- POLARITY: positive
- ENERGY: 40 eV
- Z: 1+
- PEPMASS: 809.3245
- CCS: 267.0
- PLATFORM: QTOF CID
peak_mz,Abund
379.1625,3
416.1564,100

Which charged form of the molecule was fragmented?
[2M+Na]+
Formula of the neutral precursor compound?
C20H22F3N3O2
Best-matching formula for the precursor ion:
C40H44F6N6NaO4+
Output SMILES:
O=C(c1ccc(Cn2ccc(C(F)(F)F)n2)cc1)N1CCC2(CO)CCCC12
